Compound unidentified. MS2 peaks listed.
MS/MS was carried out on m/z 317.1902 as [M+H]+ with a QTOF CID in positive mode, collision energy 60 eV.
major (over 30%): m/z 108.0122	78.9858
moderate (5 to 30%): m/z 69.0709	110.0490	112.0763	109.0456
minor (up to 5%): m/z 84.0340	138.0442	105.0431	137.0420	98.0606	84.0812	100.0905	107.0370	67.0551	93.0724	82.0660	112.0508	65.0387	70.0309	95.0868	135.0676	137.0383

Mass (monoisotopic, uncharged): 316.1821
Which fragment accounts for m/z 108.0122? C2H6NO2S+
Mass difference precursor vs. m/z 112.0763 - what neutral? C9H19NO2S
Proposed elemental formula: C15H28N2O3S
What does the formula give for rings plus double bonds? 3
Contained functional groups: amide, sulfonamide
Molecular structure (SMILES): CCC1CCC(N(C(=O)CCNS(C)(=O)=O)C2CC2)CC1
